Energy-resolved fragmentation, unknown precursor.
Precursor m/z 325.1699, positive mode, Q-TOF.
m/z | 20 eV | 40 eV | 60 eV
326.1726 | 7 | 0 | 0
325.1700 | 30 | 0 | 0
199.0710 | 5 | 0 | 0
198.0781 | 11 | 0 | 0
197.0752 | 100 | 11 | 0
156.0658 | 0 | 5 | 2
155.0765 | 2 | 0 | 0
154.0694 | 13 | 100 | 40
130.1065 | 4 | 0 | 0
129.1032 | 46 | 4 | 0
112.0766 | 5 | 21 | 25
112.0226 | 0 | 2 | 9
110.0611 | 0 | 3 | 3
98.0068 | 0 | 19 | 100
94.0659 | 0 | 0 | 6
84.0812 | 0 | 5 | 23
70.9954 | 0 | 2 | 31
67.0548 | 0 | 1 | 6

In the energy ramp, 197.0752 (C9H13N2OS+) starts as the base peak and 98.0068 (C4H4NS+) ends as it.
Adduct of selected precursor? [M+H]+. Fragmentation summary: 197.0752 C9H13N2OS+, 154.0694 C8H12NS+, 129.1032 C6H13N2O+, 112.0766 C6H10NO+, 98.0068 C4H4NS+, 84.0812 C5H10N+. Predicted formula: C15H24N4O2S. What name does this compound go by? N1-[(2-tert-butyl-1,3-thiazol-4-yl)methyl]piperidine-1,4-dicarboxamide. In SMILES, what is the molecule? CC(C)(C)c1nc(CNC(=O)N2CCC(C(N)=O)CC2)cs1.
